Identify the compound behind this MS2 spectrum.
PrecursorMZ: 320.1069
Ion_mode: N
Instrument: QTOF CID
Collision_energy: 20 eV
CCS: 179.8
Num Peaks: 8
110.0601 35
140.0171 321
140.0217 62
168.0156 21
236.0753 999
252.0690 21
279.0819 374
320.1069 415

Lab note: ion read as [M-H]-, so M = 320.1069 + 1.0073 = 321.1142 Da.
Mass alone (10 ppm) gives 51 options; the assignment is C15H19N3O3S, error -1.7 ppm, RDBE 8.
Fragment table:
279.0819 C13H15N2O3S-, loss of acetonitrile (C2H3N)
236.0753 C12H14NO2S-, loss of C3H4N2O
140.0171 C6H6NOS-, loss of C9H12N2O2
110.0601 C6H8NO-, loss of C9H10N2O2S
The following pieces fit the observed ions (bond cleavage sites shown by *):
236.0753 *C(NC(=O)c1cscc1C)C1CCOCC1
140.0171 *NC(=O)c1cscc1C
110.0601 *NC(*)C1CCOCC1
Conclusion: 4-methyl-N-[(3-methyl-1,2,4-oxadiazol-5-yl)(oxan-4-yl)methyl]thiophene-3-carboxamide, C15H19N3O3S, Cc1noc(C(NC(=O)c2cscc2C)C2CCOCC2)n1.
